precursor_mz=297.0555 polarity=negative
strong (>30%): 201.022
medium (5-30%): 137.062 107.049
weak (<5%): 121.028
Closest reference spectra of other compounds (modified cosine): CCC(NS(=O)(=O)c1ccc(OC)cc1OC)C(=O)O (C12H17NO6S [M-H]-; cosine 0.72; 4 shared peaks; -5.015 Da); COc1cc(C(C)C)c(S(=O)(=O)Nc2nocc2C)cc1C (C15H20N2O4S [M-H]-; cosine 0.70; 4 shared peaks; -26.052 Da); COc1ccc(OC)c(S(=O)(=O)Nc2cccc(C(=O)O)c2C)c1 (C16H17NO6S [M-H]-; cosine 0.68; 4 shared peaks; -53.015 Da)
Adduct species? [M-H]-
Which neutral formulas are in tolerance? C12H11F5O3 (-0.2 ppm), C12H14N2O5S (+1.5 ppm), C8H13F2N4O4P (-4.9 ppm), C12H21Cl2O2P (-9.5 ppm), C16H14N2S2 (+9.9 ppm); 64 CHNOPSFCl formulas within 10 ppm
Which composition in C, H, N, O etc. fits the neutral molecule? C12H14N2O5S
Major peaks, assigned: 201.022 C8H9O4S-, 137.062 C8H9O2-, 107.049 C7H7O-
Structure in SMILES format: c1ccc(OC)c(OC)c1S(=O)(=O)Nc1cnoc1C
Instrument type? Bruker timsTOF Pro 2
Collision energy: stepped 20/40/60 eV
CCS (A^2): 262.0
